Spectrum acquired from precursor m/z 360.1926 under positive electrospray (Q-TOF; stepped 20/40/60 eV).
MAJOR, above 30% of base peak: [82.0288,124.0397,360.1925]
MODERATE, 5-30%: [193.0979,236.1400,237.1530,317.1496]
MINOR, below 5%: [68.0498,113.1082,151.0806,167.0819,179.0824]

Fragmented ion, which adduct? [M+H]+
Identify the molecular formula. C19H25N3O4
What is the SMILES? COc1ccc(OCCN2CCN(C(=O)c3c(C)noc3C)CC2)cc1
